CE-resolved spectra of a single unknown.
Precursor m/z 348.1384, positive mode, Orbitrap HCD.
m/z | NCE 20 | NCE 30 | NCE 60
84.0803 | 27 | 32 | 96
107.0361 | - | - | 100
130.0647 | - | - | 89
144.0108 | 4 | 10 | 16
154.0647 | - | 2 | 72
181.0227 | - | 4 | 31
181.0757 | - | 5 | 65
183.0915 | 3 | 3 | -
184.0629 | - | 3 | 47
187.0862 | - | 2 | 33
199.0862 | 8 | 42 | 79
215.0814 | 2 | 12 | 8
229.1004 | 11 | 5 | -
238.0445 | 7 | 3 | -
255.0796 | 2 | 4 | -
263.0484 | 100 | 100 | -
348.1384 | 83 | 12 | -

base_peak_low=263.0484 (C12H11N2O3S+); base_peak_high=107.0361 (C6H5NO+)
ADDUCT	[M+H]+
FRAGMENTS	263.0484 C12H11N2O3S+, 229.1004 C10H17N2O2S+, 199.0862 C12H11N2O+, 187.0862 C11H11N2O+, 184.0629 C11H8N2O+, 181.0757 C12H9N2+, 144.0108 C5H6NO2S+, 107.0361 C6H5NO+
FORMULA	C17H21N3O3S
SMILES	c1c(S(=O)(=O)N2CCCCC2)cc(C(=O)Nc2ccccc2)n1C
NAME	1-METHYL-N-PHENYL-4-(PIPERIDINE-1-SULFONYL)-1H-PYRROLE-2-CARBOXAMIDE
